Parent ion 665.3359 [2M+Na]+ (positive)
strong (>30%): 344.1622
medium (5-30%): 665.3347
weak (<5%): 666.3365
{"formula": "C21H23NO2", "fragments": "344.1622 C21H23NNaO2+", "instrument": "Bruker timsTOF Pro 2", "collision_energy": "20 eV", "ccs": "275.0"}
